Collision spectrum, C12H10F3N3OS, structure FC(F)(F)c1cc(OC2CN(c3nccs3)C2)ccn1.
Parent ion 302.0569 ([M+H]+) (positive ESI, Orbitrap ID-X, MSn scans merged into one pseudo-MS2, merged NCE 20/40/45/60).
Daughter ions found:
302.0570:999 (C12H11F3N3OS+)
202.0476:23 (C9H7F3NO+)
182.0413:56 (C9H6F2NO+)
176.0320:27 (C7H5F3NO+)
139.0323:396 (C6H7N2S+)
129.0116:133
125.0167:23 (C5H5N2S+)
113.0166:856 (C4H5N2S+)
112.0214:61 (C5H6NS+)
111.0010:33 (C4H3N2S+)
101.0167:43 (C3H5N2S+)
99.0136:40
95.0602:32
86.0057:197 (C3H4NS+)
58.9949:109
